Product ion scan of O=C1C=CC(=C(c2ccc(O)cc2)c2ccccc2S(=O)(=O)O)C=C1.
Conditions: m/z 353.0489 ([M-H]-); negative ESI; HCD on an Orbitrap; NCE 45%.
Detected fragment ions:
mz 353.0472 int 63 assignment C19H13O5S- | mz 325.0525 int 3 assignment C18H13O4S- | mz 289.0859 int 14 | mz 273.0912 int 22 assignment C19H13O2- | mz 272.0832 int 10 assignment C19H12O2- | mz 271.0755 int 8 assignment C19H11O2- | mz 245.0965 int 4 assignment C18H13O- | mz 243.0807 int 3 assignment C18H11O- | mz 195.0447 int 43 assignment C13H7O2- | mz 184.0527 int 4
mz 181.0656 int 5 assignment C13H9O- | mz 180.0578 int 4 assignment C13H8O- | mz 156.9963 int 6 assignment C6H5O3S- | mz 93.0344 int 100 assignment C6H5O- | mz 80.9650 int 29 assignment HO3S- | mz 79.9572 int 80 assignment O3S-
